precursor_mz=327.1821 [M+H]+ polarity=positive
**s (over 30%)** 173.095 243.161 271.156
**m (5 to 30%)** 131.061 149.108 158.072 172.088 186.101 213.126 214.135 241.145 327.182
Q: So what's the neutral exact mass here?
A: 326.1743
Q: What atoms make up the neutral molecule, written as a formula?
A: C18H22N4O2
Q: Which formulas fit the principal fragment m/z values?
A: 271.156 C15H19N4O+; 243.161 C14H19N4+; 241.145 C14H17N4+; 214.135 C13H16N3+; 172.088 C10H10N3+; 158.072 C9H8N3+; 149.108 C9H13N2+
Q: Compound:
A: 1-[7,7-dimethyl-1-(pyridin-4-yl)-1H,4H,5H,6H,7H,8H-pyrazolo[4,3-c]azepin-5-yl]-2-hydroxybut-3-en-1-one
Q: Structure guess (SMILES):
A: c1(-n2ncc3c2CC(C)(C)CN(C(=O)C(O)C=C)C3)ccncc1
Q: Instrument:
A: Bruker timsTOF Pro 2
Q: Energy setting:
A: 40 eV
Q: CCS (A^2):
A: 184.2
